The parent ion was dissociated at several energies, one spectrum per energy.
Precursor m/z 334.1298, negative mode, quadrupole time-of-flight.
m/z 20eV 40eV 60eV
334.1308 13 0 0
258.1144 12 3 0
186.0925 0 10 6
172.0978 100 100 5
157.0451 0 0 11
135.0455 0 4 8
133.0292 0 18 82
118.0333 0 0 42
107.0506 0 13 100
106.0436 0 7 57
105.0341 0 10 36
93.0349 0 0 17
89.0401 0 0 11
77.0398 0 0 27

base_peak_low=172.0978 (C8H14NO3-); base_peak_high=107.0506 (C7H7O-)
1. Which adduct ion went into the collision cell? [M-H]-
2. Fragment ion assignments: 258.1144 C15H16NO3-, 172.0978 C8H14NO3-, 133.0292 C8H5O2-, 107.0506 C7H7O-, 106.0436 C7H6O-, 105.0341 C7H5O-, 93.0349 C6H5O-, 89.0401 C7H5-
3. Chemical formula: C17H21NO6
4. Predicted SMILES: COCC1(C(=O)O)CCCN(C(=O)Cc2ccc3c(c2)OCO3)C1
